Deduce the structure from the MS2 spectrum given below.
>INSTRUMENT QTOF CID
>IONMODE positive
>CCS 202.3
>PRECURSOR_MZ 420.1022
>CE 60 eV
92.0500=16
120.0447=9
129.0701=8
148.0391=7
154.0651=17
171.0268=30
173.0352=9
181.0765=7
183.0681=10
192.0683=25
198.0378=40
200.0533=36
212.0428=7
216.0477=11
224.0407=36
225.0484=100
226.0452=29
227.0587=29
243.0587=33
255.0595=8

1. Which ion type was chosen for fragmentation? [M+H]+
2. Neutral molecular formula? C22H17N3O4S
3. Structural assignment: Cc1sc2ncn(CC(=O)Nc3ccc4c(c3)OCO4)c(=O)c2c1-c1ccccc1
